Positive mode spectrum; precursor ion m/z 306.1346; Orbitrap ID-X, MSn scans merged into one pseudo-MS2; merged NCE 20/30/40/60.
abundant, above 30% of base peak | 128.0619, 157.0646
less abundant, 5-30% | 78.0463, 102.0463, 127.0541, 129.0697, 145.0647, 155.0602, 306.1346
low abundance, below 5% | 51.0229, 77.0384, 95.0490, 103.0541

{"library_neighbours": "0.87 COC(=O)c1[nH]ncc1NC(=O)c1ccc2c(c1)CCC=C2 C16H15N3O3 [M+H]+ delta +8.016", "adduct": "[M+H]+", "formula": "C17H15N5O", "fragments": "157.0646 C11H9O+, 145.0647 C10H9O+, 129.0697 C10H9+, 128.0619 C10H8+, 127.0541 C10H7+", "diagnostic_ions": "77.0384 = phenyl", "groups": "benzene ring, furan, pyrimidine", "smiles": "Cc1cc(NCc2ccc(-c3ccoc3)cc2)n2ncnc2n1"}
